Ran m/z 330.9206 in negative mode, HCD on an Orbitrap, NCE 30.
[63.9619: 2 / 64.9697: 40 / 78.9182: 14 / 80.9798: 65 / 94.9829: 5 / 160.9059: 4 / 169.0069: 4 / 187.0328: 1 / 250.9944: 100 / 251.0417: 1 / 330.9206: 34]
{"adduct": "[M-H]-", "neutral_mass": "331.9289", "formula": "C10H9BrN2O2S2", "precursor_ion": "C10H8BrN2O2S2-", "fragments": "250.9944 C10H7N2O2S2-, 169.0069 C6H5N2O2S-, 160.9059 C4H2BrS-, 80.9798 C4HS-, 78.9182 Br-, 64.9697 HO2S-", "smiles": "O=S(=O)(NCc1cccnc1)c1ccc(Br)s1"}
